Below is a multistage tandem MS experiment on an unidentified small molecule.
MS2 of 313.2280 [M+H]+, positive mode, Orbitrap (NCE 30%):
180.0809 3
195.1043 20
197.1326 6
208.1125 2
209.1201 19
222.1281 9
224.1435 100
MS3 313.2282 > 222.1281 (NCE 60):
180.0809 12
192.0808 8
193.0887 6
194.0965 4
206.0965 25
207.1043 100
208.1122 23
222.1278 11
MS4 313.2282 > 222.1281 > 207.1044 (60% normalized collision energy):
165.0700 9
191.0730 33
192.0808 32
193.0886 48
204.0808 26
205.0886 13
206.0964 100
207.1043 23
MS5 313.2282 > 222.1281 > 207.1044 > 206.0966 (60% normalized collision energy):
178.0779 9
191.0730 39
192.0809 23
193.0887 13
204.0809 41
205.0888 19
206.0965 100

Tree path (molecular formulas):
C20H29N2O+ -(C4H13NO)-> C16H16N+ -(CH3)-> C15H13N+ -(H)-> C15H12N+
- Identify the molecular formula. C20H28N2O
- In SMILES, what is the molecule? CCc1cccc(CC)c1C(OCCN(C)C)c1ccncc1
